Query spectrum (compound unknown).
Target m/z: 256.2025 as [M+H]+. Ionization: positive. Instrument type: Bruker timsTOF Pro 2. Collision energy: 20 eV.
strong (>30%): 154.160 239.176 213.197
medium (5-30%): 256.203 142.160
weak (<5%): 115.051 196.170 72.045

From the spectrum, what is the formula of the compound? C13H25N3O2. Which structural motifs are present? amide; tertiary amine; urea. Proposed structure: CCCC1CCCN(CCC(=O)NC(N)=O)CC1.
